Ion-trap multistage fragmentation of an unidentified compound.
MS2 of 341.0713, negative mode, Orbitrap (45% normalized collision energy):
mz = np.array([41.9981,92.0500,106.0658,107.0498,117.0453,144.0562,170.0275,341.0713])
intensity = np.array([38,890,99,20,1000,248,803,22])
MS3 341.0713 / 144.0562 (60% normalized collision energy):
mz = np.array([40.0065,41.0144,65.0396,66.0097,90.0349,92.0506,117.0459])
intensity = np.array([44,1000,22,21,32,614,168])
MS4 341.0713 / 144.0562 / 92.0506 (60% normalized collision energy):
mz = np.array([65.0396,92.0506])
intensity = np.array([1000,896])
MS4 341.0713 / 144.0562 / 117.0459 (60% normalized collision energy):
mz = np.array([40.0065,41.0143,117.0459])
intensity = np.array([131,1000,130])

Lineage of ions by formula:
C16H13N4O3S-, minus C8H7NO3S gives C8H6N3-, minus C2N2 gives C6H6N-
C16H13N4O3S-, minus C8H7NO3S gives C8H6N3-, minus CHN gives C7H5N2-
{"adduct": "[M-H]-", "formula": "C16H14N4O3S", "smiles": "Cc1ccc(S(=O)(=O)NC(=O)c2cnn(-c3ccccc3)n2)cc1"}
